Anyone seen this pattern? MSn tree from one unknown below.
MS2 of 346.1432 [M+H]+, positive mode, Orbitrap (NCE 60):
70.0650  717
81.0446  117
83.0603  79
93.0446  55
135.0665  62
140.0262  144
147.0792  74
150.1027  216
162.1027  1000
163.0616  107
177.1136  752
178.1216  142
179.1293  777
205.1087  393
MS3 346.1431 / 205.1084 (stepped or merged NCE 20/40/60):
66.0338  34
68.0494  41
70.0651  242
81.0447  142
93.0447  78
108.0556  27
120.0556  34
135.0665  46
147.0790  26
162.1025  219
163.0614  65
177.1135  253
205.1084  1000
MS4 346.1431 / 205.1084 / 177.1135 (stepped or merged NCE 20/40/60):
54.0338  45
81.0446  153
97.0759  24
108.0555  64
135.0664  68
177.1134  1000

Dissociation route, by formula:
C17H21ClN5O+, minus C7H8ClN gives C10H13N4O+, minus CO gives C9H13N4+
Formula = C17H20ClN5O
Smiles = n1ccc(CNC(=O)Nc2ccc(C)cc2Cl)nc1N1CCCC1
